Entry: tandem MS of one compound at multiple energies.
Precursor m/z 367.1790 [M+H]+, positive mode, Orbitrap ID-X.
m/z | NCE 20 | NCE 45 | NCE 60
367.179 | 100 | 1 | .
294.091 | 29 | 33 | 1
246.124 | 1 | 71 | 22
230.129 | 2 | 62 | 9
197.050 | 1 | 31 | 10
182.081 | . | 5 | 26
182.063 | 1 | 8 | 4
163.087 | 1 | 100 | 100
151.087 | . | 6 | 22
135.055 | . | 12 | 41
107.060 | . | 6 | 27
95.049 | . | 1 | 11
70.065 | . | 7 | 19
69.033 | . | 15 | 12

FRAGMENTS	294.091 C13H16N3O3S+, 230.129 C13H16N3O+, 197.050 C9H11NO2S+, 70.065 C4H8N+
FORMULA	C17H26N4O3S
NAME	4-(3-CYCLOPROPYL-1,2,4-OXADIAZOL-5-YL)-1-ETHYL-2,5-DIMETHYL-N-(2-METHYLPROPYL)-1H-PYRROLE-3-SULFONAMIDE
SMILES	c1(-c2nc(C3CC3)no2)c(S(=O)(=O)NCC(C)C)c(C)n(CC)c1C
